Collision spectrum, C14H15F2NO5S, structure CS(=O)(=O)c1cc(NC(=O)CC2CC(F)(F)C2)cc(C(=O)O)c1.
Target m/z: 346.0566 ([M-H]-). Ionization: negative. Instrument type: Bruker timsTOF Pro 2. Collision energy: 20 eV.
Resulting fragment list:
{(78.9866 21)[CH3O2S-] (222.0740 98)[C12H10F2NO-] (239.0765 81) (302.0673 1000)[C13H14F2NO3S-] (346.0590 182)[C14H14F2NO5S-]}
CCS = 184.0
